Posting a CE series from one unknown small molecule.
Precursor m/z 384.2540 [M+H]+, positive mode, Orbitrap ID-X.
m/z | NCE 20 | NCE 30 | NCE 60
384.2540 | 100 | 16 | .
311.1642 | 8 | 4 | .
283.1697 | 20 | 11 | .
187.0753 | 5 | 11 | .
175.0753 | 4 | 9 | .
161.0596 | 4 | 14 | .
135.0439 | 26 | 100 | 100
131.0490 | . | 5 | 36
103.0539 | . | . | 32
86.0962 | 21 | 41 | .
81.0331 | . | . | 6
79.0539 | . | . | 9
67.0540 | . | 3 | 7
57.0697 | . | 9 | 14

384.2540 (C24H34NO3+) dominates at low energy and 135.0439 (C8H7O2+) at high energy.
fragments	283.1697 C19H23O2+; 187.0753 C12H11O2+; 161.0596 C10H9O2+; 135.0439 C8H7O2+; 131.0490 C9H7O+; 103.0539 C8H7+; 86.0962 C5H12N+; 57.0697 C4H9+
formula	C24H33NO3
smiles	N(CC(C)C)C(=O)C=CC=CCCCCCCC=Cc1ccc2c(c1)OCO2
name	guineensine
main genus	Piper
